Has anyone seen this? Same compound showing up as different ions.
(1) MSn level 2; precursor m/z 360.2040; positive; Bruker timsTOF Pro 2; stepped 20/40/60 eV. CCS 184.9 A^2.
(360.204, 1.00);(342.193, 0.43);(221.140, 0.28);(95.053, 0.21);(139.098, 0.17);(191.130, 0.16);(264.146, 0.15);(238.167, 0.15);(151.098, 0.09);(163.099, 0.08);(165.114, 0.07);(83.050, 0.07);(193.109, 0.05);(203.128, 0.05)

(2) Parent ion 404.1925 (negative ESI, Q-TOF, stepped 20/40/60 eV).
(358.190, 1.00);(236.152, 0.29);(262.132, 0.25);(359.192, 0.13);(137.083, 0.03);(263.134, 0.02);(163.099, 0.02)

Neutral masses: 359.1967 from 360.2040 as [M+H]+, 359.1943 from 404.1925 as [M+HCOO]-.
Predicted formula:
C18H25N5O3
Major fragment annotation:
from the [M+HCOO]- precursor, 358.190 C18H24N5O3-, 262.132 C12H16N5O2-, 236.152 C11H18N5O-
Suggested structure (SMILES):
Cc1ccoc1CC(=O)NC1CCOCC1Nc1cc(N(C)C)ncn1
Any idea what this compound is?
N-[(3S,4S)-3-{[6-(dimethylamino)pyrimidin-4-yl]amino}oxan-4-yl]-2-(3-methylfuran-2-yl)acetamide
